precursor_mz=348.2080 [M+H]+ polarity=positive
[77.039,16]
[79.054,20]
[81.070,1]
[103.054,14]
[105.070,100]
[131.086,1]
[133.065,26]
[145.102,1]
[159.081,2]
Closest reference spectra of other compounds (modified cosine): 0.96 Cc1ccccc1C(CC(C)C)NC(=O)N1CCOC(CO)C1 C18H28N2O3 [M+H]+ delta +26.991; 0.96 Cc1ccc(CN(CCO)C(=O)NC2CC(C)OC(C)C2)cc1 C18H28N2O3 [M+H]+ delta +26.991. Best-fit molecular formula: C22H25N3O. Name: 2-[1-(2,6-dimethylbenzoyl)piperidin-3-yl]-5-methyl-1H-1,3-benzodiazole. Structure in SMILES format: Cc1ccc2[nH]c(C3CCCN(C(=O)c4c(C)cccc4C)C3)nc2c1. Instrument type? Bruker timsTOF Pro 2. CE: 60 eV. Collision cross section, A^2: 183.6.
